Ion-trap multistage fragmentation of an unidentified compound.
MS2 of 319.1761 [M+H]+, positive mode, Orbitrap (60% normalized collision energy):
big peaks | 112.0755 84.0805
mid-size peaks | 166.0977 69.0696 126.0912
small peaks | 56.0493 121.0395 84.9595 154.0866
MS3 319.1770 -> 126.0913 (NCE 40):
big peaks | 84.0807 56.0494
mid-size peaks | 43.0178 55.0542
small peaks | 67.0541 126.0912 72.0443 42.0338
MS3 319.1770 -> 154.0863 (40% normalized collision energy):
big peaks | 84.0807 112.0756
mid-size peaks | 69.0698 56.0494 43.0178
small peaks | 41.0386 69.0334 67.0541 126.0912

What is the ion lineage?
C16H23N4O3+ -(C9H11N3O2)-> C7H12NO+
C16H23N4O3+ -(C8H11N3O)-> C8H12NO2+
1. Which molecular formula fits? C16H22N4O3
2. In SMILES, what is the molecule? CC(=O)N1CCCC(C(=O)Nc2cc(C(=O)N(C)C)ccn2)C1
